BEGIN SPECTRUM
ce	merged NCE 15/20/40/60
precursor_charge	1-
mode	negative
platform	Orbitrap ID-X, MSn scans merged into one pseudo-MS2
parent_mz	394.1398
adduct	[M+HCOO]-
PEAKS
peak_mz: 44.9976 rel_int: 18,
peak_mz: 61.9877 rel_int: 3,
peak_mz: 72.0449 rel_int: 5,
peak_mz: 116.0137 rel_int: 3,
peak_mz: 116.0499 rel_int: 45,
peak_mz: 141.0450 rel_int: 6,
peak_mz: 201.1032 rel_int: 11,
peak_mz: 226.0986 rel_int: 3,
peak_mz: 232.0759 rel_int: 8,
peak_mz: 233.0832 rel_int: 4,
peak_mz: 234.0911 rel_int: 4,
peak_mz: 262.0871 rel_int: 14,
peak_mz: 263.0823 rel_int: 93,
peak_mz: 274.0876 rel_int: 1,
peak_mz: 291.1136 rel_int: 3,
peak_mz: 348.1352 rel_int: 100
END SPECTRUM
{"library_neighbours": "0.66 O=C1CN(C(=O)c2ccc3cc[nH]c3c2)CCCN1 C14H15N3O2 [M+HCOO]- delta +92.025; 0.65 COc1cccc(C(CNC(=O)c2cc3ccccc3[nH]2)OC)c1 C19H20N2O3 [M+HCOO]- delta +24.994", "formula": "C20H19N3O3", "neutral_losses": "CH2O2 (formic acid from the adduct) to 348.1352", "smiles": "CNC(=O)C1Cc2c([nH]c3ccccc23)C(c2ccc3c(c2)OCO3)N1"}
